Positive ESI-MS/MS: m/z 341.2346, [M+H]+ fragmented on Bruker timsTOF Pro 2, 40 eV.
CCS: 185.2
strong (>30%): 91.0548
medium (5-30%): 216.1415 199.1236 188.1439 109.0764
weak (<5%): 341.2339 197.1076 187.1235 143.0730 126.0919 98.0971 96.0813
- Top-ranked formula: C20H28N4O
- Structure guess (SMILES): c1ccccc1CN1CCC(C)(C(=O)NCc2cc(C)nn2C)CC1
